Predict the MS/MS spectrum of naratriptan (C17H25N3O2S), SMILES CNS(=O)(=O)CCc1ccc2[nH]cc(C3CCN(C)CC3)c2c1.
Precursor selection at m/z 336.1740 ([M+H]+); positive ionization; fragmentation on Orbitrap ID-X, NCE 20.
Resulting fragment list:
98.0960 363 C6H12N+
336.1742 999 C17H26N3O2S+
